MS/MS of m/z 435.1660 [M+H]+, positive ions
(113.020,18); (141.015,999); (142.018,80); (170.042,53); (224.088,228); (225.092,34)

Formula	C23H25ClF2N2O2
Fragments	224.088 C12H12F2NO+, 170.042 C8H6F2NO+, 141.015 C7H3F2O+
Groups	amide; benzene ring; piperidine; aryl fluoride; aryl chloride
Smiles	CCc1ccc(Cl)c(CC)c1NC(=O)C1CCN(C(=O)c2ccc(F)cc2F)CC1
Instrument	Bruker timsTOF Pro 2
Collision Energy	40 eV
Ccs	199.6
